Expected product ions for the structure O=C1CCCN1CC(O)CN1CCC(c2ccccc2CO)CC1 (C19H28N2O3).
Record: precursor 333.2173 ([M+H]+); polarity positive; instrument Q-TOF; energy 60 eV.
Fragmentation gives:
68.0497 4 C4H6N+
69.0337 14 C4H5O+
70.0654 33 C4H8N+
84.0805 6 C5H10N+
86.0599 12 C4H8NO+
94.0661 8 C6H8N+
96.0812 8 C6H10N+
98.0604 100 C5H8NO+
115.0551 5 C9H7+
124.0766 7 C7H10NO+
128.0622 20 C10H8+
142.0865 28 C7H12NO2+
